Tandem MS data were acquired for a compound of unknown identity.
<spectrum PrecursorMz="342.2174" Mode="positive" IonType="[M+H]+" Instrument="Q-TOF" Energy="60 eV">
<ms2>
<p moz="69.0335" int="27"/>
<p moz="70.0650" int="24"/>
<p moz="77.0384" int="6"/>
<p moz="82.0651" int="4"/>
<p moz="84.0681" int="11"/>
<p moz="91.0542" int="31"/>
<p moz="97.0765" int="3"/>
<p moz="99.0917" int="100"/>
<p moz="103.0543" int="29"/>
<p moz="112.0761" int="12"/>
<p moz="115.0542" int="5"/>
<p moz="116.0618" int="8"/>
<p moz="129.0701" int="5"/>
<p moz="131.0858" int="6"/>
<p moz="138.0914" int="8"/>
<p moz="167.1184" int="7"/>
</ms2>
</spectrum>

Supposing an [M+H]+ ion, M works out to 342.2174 - 1.0073 = 341.2101 Da.
Candidates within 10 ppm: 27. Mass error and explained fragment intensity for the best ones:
C20H27N3O2 -0.6 ppm, 100%
C13H27N9S -2.6 ppm, 81%
C13H24FN9O +3.9 ppm, 100%
C17H28FN3O3 -3.9 ppm, 97%
C16H23N9 +7.3 ppm, 81%
Parsimony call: C20H27N3O2 (-0.6 ppm, RDBE 9) beats C13H24FN9O, which covers the fragments equally but needs more heteroatom kinds.
Identify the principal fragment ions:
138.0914 C8H12NO+, loss of C12H16N2O
116.0618 C9H8+, loss of C11H20N3O2
112.0761 C6H10NO+, loss of C14H18N2O
103.0543 C8H7+, loss of C12H21N3O2
99.0917 C5H11N2+, loss of C15H17NO2
91.0542 C7H7+, loss of C13H21N3O2
84.0681 C4H8N2+, loss of C16H20NO2
70.0650 C4H8N+, loss of C16H20N2O2
69.0335 C4H5O+, loss of C16H23N3O
Matched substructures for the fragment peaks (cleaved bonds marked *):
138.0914 *CCN(CC*)C(=O)C1CC1
116.0618 *C1(c2ccccc2)CC1
99.0917 *CN1CCN(*)CC1
84.0681 *N1CCN(*)CC1
The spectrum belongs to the C20H27N3O2 compound O=C(CN1CCN(C(=O)C2CC2)CC1)NCC1(c2ccccc2)CC1.
